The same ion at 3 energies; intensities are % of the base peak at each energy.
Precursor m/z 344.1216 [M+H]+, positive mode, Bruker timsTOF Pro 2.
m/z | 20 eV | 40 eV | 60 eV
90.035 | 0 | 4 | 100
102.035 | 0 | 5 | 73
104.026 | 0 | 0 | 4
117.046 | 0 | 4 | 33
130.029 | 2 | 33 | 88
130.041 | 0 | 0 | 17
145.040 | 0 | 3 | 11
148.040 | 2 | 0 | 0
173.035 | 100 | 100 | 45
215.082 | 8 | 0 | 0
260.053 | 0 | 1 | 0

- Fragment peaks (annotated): 173.035 C9H5N2O2+
- Deduce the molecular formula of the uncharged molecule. C18H15F2N3O2
- Molecular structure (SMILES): CC(C)c1noc(-c2ccccc2C(=O)Nc2ccc(F)cc2F)n1
